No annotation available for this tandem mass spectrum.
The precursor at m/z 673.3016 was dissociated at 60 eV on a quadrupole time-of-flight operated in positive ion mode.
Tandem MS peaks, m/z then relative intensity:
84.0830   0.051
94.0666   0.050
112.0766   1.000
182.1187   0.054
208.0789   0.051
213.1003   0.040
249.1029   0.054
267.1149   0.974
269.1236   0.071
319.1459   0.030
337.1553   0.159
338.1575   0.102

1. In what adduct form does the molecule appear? [2M+H]+
2. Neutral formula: C17H21FN2O4
3. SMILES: CC(C)C(=O)N1CCC(C(=O)Nc2ccc(C(=O)O)cc2F)CC1
4. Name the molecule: 3-fluoro-4-[1-(2-methylpropanoyl)piperidine-4-amido]benzoic acid
